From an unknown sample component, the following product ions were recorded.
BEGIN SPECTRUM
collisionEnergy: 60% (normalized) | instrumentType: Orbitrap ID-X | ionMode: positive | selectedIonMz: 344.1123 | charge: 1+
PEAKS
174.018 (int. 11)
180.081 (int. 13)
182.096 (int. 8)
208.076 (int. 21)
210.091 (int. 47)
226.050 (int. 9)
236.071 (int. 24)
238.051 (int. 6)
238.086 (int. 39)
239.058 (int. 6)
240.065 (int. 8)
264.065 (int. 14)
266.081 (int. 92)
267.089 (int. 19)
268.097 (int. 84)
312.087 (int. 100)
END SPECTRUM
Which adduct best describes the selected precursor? [M+H]+. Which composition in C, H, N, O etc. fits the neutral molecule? C18H17NO6. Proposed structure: COC(=O)c1cc(-c2cc3c(cc2C(=O)O)OCO3)n2c1CCCC2.
